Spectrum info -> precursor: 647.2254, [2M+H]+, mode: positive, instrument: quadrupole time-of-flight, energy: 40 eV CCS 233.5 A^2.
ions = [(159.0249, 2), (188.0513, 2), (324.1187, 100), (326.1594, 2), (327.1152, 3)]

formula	C15H18FN3O2S
precursor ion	C30H37F2N6O4S2+
